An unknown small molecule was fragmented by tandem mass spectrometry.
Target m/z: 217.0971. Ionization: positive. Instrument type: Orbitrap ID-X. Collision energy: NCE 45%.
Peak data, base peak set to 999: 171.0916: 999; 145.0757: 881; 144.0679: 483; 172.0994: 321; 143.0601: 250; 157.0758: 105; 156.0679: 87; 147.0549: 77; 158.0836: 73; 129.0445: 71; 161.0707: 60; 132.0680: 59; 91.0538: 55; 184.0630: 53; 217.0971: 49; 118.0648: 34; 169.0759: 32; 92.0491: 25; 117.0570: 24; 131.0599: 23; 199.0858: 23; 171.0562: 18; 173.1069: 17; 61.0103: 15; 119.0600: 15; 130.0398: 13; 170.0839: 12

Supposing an [M+H]+ ion, M works out to 217.0971 - 1.0073 = 216.0898 Da.
Filtering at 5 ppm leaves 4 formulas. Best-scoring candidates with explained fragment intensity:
C12H12N2O2 -0.3 ppm, 99%
C9H16ClF3 +2.6 ppm, 0%
C7H13ClN6 +3.7 ppm, 4%
C7H15F3N2S -4.5 ppm, 0%
m/z 171.0916 cannot arise from C7H13ClN6, but from C12H12N2O2 it is readily C11H11N2+.
Best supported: C12H12N2O2, mass error -0.3 ppm, RDBE 8.
Candidate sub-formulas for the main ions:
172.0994 C11H12N2+, loss of CHO2
171.0916 C11H11N2+, loss of formic acid (or H2O + CO) (CH2O2)
145.0757 C9H9N2+, loss of C3H4O2
144.0679 C9H8N2+, loss of C3H5O2
143.0601 C9H7N2+, loss of C3H6O2
Observed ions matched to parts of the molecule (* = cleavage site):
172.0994 *C(C)Cc1cnc2ccccc2n1
171.0916 *C(C)Cc1cnc2ccccc2n1
145.0757 *Cc1cnc2ccccc2n1
144.0679 *Cc1cnc2ccccc2n1
Conclusion: 2-methyl-3-(quinoxalin-2-yl)propanoic acid, C12H12N2O2, O=C(O)C(C)Cc1cnc2ccccc2n1.
